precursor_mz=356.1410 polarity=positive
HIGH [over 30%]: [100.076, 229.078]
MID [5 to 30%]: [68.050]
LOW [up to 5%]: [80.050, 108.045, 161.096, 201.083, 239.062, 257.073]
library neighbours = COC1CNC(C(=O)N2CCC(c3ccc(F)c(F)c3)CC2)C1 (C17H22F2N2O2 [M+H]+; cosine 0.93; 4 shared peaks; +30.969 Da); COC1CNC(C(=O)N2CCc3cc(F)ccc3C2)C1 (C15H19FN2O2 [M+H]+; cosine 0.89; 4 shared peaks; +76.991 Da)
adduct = [M+H]+
formula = C19H18FN3O3
precursor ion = C19H19FN3O3+
fragments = 229.078 C13H10FN2O+; 100.076 C5H10NO+; 68.050 C4H6N+
rdbe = 12
groups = amide, methoxy, secondary amine, benzene ring, pyrrolidine, aryl fluoride
smiles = COC1CNC(C(=O)Nc2ccc3nc(-c4ccc(F)cc4)oc3c2)C1
instrument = Bruker timsTOF Pro 2
collision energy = 40 eV
ccs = 188.1
